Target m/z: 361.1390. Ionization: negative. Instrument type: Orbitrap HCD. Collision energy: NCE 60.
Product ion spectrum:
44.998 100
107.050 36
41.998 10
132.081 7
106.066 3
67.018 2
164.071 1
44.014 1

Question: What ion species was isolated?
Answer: [M+HCOO]-
Question: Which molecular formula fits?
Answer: C17H20N2O4
Question: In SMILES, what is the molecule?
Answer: N(CCCNC(=O)COc1ccccc1C)C(=O)c1ccco1
